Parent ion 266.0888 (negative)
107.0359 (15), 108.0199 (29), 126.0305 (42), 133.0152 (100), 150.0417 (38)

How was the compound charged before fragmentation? [M-H]-. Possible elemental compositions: C12H20Cl2FN (+1.5 ppm), C10H13N5O4 (-2.5 ppm), C10H16ClF2N3O (+4.0 ppm), C10H19ClFN3S (-4.3 ppm), C9H16F2N3O2P (+4.7 ppm); 10 CHNOPSFCl formulas within 5 ppm. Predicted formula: C10H13N5O4. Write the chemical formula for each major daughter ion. 150.0417 C5H4N5O-; 133.0152 C5HN4O-; 107.0359 C4H3N4-. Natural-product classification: Carbohydrates / Nucleosides. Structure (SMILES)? Nc1nc(=O)c2ncn(C3CC(O)C(CO)O3)c2[nH]1. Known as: Deoxyguanosine. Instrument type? Orbitrap ID-X. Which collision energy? 60% (normalized).
